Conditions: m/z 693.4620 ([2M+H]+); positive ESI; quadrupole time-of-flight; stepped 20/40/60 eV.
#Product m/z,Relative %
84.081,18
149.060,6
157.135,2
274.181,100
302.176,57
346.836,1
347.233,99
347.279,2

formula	C20H30N2O3
groups	amide; benzene ring
name	N-ethyl-1-{3-[4-(propan-2-yl)phenoxy]propanamido}cyclopentane-1-carboxamide
smiles	CCNC(=O)C1(NC(=O)CCOc2ccc(C(C)C)cc2)CCCC1
